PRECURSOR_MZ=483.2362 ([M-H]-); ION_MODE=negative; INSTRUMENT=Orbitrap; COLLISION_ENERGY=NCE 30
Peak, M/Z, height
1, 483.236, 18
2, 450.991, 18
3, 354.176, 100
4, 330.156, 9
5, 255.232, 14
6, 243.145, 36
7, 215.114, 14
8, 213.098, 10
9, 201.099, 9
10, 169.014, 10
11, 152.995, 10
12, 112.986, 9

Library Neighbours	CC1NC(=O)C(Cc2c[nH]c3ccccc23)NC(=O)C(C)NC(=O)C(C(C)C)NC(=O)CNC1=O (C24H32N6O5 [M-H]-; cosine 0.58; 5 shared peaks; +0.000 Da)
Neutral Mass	484.2434
Formula	C24H32N6O5
Precursor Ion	C24H31N6O5-
Groups	lactam; benzene ring; indole
Smiles	CC1NC(=O)CNC(=O)C(C(C)C)NC(=O)C(C)NC(=O)C(Cc2c[nH]c3ccccc23)NC1=O
